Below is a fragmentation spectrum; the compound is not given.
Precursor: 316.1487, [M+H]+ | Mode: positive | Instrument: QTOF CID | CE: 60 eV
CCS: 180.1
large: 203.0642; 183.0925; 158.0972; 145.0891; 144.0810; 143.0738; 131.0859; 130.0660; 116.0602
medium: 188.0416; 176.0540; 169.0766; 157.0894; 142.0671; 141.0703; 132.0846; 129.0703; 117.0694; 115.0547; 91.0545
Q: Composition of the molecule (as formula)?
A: C17H21N3OS
Q: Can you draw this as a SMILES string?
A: c1(C)cc(C)cc(-n2ccnc2SCC(=O)N2CCCC2)c1
Q: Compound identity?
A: 2-{[1-(3,5-dimethylphenyl)-1H-imidazol-2-yl]sulfanyl}-1-(pyrrolidin-1-yl)ethan-1-one
